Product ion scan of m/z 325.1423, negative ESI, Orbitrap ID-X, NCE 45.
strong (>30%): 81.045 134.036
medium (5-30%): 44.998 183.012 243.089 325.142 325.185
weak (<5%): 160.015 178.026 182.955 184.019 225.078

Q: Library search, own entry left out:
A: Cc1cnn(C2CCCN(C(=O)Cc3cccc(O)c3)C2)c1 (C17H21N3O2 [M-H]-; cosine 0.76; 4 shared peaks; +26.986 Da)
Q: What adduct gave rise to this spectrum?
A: [M-H]-
Q: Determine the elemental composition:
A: C16H18N6O2
Q: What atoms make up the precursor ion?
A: C16H17N6O2-
Q: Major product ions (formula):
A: 243.089 C12H11N4O2-, 160.015 C7H2N3O2-, 134.036 C6H4N3O-, 81.045 C4H5N2-
Q: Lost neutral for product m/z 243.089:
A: C4H6N2
Q: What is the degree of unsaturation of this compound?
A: 11
